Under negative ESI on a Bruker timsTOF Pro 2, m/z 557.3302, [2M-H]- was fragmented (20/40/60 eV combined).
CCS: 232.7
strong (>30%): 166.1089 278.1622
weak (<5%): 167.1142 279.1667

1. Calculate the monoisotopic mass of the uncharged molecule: 279.1695
2. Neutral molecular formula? C13H21N5O2
3. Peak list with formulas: 278.1622 C13H20N5O2-
